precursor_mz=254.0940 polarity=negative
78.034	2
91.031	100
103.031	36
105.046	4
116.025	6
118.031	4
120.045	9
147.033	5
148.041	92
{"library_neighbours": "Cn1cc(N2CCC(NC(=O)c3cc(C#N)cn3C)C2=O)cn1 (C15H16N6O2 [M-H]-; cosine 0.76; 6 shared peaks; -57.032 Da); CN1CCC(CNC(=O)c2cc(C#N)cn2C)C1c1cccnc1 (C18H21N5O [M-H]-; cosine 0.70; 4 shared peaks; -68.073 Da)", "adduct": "[M-H]-", "formula": "C14H13N3O2", "precursor_ion": "C14H12N3O2-", "fragments": "148.041 C8H6NO2-, 120.045 C7H6NO-, 118.031 C7H4NO-, 116.025 C6H2N3-, 105.046 C6H5N2-, 103.031 C6H3N2-, 91.031 C5H3N2-", "groups": "amide, phenol, nitrile, benzene ring", "smiles": "Cc1cccc(O)c1NC(=O)c1cc(C#N)cn1C", "name": "4-cyano-N-(2-hydroxy-6-methylphenyl)-1-methyl-1H-pyrrole-2-carboxamide", "instrument": "Bruker timsTOF Pro 2", "collision_energy": "60 eV", "ccs": "157.7"}
